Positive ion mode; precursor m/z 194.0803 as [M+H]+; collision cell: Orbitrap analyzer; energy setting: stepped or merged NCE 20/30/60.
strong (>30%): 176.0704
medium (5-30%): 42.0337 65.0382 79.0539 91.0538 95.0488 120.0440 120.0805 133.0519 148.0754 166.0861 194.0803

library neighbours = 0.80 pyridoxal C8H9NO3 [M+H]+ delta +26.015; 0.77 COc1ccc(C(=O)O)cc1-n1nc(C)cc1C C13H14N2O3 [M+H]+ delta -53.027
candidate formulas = C5H12ClN5O (-0.1 ppm), C8H13F2NS (-3.4 ppm), C10H11NO3 (-4.5 ppm)
formula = C10H11NO3
precursor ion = C10H12NO3+
smiles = CN1CCOc2c(C(=O)O)cccc21
